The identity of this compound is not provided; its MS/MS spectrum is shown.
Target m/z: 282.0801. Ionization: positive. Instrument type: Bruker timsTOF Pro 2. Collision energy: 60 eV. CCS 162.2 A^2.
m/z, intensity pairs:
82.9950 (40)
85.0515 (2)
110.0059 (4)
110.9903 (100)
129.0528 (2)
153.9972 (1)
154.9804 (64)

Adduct [M+H]+ -> M = 282.0801 - 1.0073 = 281.0728 Da
Note: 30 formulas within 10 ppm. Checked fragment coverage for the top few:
C10H16FNO5S -1.8 ppm, 100%
C13H15NO4S +2.3 ppm, 100%
C7H16N5O3PS +6.0 ppm, 100%
Fragment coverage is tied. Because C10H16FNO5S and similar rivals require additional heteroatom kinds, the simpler C13H15NO4S is chosen (+2.3 ppm; RDBE 7).
Working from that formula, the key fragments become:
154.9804 C6H3O3S+, loss of C7H13NO
110.9903 C5H3OS+, loss of C8H13NO3
110.0059 C5H4NS+, loss of C8H12O4
82.9950 C4H3S+, loss of C9H13NO4
Substructures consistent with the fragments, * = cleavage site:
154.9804 *C(=O)c1ccc(C(=O)O)s1
82.9950 *c1ccc(*)s1
Taken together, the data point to O=C(O)c1ccc(C(=O)N2CCOCC2C2CC2)s1 (C13H15NO4S).
